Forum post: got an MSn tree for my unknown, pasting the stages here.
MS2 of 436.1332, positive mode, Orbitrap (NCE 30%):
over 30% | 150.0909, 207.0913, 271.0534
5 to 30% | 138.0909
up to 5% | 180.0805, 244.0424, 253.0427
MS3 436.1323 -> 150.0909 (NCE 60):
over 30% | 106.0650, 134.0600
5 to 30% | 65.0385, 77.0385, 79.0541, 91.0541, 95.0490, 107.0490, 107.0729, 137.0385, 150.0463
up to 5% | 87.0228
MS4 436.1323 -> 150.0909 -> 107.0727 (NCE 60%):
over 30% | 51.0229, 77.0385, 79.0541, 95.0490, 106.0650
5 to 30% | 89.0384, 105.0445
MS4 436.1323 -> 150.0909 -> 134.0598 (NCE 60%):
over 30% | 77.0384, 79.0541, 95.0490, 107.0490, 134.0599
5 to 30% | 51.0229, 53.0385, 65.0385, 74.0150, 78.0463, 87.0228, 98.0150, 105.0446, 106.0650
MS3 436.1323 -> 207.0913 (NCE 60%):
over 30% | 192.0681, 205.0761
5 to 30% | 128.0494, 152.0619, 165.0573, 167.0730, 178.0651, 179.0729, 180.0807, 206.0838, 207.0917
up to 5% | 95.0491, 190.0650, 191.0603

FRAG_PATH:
C23H22N3O4S+ -(C14H10N2O3S)-> C9H12NO+ -(C2H3O)-> C7H9N+
C23H22N3O4S+ -(C14H10N2O3S)-> C9H12NO+ -(CH4)-> C8H8NO+
C23H22N3O4S+ -(C9H11NO4S)-> C14H11N2+
ADDUCT: [M+H]+
FORMULA: C23H21N3O4S
SMILES: COc1ccc(C)cc1NC(=O)CN1N=C(c2ccccc2)c2ccccc2S1(=O)=O
